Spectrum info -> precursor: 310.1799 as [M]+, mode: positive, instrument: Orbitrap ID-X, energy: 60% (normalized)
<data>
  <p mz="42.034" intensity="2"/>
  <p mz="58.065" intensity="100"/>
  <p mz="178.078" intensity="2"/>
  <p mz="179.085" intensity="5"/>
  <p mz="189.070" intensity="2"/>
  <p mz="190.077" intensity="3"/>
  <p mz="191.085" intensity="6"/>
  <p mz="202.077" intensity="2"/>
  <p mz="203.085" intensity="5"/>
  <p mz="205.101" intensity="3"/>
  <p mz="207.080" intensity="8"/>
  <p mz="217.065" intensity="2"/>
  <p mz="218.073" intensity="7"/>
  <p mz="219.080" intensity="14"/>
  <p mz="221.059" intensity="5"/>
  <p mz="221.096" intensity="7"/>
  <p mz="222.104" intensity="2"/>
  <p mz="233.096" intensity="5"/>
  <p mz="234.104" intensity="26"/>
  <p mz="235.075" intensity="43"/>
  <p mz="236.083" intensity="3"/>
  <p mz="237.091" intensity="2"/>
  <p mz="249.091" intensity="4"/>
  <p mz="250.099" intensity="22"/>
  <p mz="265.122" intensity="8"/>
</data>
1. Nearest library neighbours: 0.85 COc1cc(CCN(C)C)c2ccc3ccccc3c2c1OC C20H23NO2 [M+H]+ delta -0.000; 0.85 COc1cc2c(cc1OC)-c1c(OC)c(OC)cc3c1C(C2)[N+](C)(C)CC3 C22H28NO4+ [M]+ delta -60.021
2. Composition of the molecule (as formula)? C20H24NO2+
3. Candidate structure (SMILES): COc1cc2c3c(c1OC)-c1ccccc1CC3[N+](C)(C)CC2
4. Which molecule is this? N-Methylnuciferine
